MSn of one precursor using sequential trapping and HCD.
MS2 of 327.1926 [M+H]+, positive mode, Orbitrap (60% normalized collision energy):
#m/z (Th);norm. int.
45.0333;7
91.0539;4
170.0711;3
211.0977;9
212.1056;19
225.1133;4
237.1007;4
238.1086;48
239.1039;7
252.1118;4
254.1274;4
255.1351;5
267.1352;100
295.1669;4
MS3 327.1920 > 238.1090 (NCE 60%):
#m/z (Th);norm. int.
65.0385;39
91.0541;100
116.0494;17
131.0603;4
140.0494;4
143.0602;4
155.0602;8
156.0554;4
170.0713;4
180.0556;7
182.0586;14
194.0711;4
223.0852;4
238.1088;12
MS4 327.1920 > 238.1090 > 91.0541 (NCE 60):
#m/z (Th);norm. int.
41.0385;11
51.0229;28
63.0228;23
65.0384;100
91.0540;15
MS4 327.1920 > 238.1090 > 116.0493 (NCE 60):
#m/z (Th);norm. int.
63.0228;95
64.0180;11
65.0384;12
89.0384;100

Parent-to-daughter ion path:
C17H23N6O+ -(C4H11NO)-> C13H12N5+ -(C6H5N5)-> C7H7+
- Which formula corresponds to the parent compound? C17H22N6O
- Candidate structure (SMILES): COCCCNc1nc(Nc2ccccc2C)c2cnn(C)c2n1
